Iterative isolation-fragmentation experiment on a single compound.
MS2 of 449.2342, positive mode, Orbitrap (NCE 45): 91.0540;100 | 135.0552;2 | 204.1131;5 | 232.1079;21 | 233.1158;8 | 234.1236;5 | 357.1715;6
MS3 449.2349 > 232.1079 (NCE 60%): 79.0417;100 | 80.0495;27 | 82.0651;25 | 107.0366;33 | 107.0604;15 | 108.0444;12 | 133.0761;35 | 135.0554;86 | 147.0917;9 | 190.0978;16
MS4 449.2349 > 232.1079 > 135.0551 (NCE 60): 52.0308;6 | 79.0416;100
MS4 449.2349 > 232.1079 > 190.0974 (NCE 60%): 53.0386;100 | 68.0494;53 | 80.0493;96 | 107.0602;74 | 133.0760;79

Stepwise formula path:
C26H30FN4O2+ -(C14H16FN)-> C12H14N3O2+ -(C5H7NO)-> C7H7N2O+
C26H30FN4O2+ -(C14H16FN)-> C12H14N3O2+ -(C2H2O)-> C10H12N3O+
By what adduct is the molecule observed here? [M+H]+. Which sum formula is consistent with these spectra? C26H29FN4O2. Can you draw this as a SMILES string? CC(C)c1nc2c(c(=O)n1CC(=O)NCc1ccc(F)cc1)CCN(Cc1ccccc1)C2.
